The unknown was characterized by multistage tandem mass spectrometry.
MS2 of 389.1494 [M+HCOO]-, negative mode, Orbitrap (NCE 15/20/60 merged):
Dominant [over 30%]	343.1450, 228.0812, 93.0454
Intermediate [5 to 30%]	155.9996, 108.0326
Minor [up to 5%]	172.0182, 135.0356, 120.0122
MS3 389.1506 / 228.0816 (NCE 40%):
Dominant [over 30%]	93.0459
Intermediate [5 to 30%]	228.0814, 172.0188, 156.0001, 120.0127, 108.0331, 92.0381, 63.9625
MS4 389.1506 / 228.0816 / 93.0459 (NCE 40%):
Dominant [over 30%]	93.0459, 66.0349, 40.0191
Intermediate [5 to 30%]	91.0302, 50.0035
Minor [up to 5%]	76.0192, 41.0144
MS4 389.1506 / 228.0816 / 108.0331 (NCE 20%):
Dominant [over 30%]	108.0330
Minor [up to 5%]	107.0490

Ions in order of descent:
C15H25N4O6S-, minus C6H11NO4 gives C9H14N3O2S-, minus C4H9NO2S gives C5H5N2-
Q: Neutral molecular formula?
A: C14H24N4O4S
Q: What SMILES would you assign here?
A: CCC(CO)NC(=O)Nc1ccc(S(=O)(=O)NC(C)(C)C)cn1
